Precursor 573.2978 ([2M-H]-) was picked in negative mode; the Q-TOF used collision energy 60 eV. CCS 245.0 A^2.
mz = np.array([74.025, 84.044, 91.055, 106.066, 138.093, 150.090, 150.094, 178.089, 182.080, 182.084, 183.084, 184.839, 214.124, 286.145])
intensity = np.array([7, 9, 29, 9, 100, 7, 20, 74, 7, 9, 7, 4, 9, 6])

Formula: C17H21NO3
Fragments: 182.084 C9H12NO3-, 178.089 C10H12NO2-, 150.094 C9H12NO-, 138.093 C8H12NO-, 91.055 C7H7-
Diagnostic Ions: 74.025 = glycinate
Smiles: O=C(O)CN(CCc1ccccc1)C(=O)C1CC=CCC1
Name: 2-[1-(cyclohex-3-en-1-yl)-N-(2-phenylethyl)formamido]acetic acid
